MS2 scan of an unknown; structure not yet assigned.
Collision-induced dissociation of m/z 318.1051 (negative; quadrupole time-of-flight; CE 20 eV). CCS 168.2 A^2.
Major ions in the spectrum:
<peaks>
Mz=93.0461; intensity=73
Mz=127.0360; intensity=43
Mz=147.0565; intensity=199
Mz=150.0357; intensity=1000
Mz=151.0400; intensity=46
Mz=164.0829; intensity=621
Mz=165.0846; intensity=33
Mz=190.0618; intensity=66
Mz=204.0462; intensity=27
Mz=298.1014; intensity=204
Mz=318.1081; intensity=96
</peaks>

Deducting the [M-H]- adduct from the precursor gives 318.1051 + 1.0073 = 319.1124 Da.
Mass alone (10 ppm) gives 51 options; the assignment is C16H15F2N3O2, error -2.7 ppm, RDBE 10.
Explaining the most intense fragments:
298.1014 C16H13FN3O2-, loss of hydrogen fluoride (FH)
190.0618 C9H8N3O2-, loss of C7H6F2
164.0829 C8H10N3O-, loss of C8H4F2O
150.0357 C8H5FNO-, loss of C8H9FN2O
147.0565 C8H7N2O-, loss of C8H7F2NO
127.0360 C7H5F2-, loss of C9H9N3O2
93.0461 C5H5N2-, loss of C11H9F2NO2
Structure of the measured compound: 3-[2-(2,6-difluorophenyl)acetamido]-N-(pyridin-4-yl)propanamide, C16H15F2N3O2, O=C(Cc1c(F)cccc1F)NCCC(=O)Nc1ccncc1.
